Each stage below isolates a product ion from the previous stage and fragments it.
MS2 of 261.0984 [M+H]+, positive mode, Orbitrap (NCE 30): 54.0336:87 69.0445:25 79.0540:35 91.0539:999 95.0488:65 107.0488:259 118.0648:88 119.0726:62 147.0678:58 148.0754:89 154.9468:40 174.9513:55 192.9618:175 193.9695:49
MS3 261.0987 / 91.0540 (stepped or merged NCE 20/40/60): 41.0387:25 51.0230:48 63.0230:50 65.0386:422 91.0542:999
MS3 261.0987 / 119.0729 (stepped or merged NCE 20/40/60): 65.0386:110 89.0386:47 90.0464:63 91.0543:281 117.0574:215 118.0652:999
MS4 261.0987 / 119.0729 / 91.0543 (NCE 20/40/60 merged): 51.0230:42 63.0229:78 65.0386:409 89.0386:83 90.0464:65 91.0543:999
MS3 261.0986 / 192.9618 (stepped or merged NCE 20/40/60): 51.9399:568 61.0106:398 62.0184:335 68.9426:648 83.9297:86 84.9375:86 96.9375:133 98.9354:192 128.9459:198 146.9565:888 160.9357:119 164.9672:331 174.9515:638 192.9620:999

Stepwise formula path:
C12H13N4O3+, minus C5H6N4O3 gives C7H7+
C12H13N4O3+, minus C4H4N3O3 gives C8H9N+, minus CH2N gives C7H7+
1. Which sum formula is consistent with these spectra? C12H12N4O3
2. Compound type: Allyl-type 1,3-dipolar organic compounds / Organic nitro compounds
3. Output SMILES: O=C(Cn1ccnc1[N+](=O)[O-])NCc1ccccc1
4. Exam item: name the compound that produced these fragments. Benznidazole
